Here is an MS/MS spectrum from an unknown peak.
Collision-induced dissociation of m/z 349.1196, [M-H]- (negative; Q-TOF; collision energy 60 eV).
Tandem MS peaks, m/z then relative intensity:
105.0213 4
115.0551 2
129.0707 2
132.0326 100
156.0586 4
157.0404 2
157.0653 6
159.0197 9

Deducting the [M-H]- adduct from the precursor gives 349.1196 + 1.0073 = 350.1269 Da.
Note: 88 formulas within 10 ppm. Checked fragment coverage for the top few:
C20H18N2O4 +0.6 ppm, 94%
C13H18N8O2S -1.3 ppm, 94%
C17H19FN2O5 -2.6 ppm, 97%
C15H19ClN6O2 +3.1 ppm, 97%
C14H19N6O3P +3.6 ppm, 94%
Result: C20H18N2O4 (+0.6 ppm, RDBE 13). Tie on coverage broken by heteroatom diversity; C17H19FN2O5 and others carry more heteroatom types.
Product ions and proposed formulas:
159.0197 C8H3N2O2-, loss of C12H14O2
157.0653 C11H9O-, loss of C9H8N2O3
156.0586 C11H8O-, loss of C9H9N2O3
132.0326 C7H4N2O-, loss of C13H13O3
Portions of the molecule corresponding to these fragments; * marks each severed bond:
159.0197 *Oc1ccc(C#N)cc1NC(*)=O
132.0326 *Nc1cc(C#N)ccc1O*
The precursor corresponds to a C20H18N2O4 species with structure COc1ccc(C#N)cc1NC(=O)CC1(C(=O)O)Cc2ccccc2C1.
Other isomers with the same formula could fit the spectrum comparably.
